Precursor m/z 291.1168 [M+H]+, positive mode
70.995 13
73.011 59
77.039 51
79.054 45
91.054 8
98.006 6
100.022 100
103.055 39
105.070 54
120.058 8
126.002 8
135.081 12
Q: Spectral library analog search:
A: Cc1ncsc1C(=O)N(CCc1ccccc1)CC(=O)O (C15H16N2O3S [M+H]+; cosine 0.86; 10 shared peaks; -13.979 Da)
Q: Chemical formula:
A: C15H18N2O2S
Q: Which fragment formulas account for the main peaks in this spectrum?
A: 105.070 C8H9+, 103.055 C8H7+, 100.022 C4H6NS+, 79.054 C6H7+, 77.039 C6H5+
Q: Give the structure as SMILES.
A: COc1ccccc1C(C)N(C)C(=O)c1scnc1C
Q: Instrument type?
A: Bruker timsTOF Pro 2
Q: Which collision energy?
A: 60 eV
Q: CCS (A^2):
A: 165.6
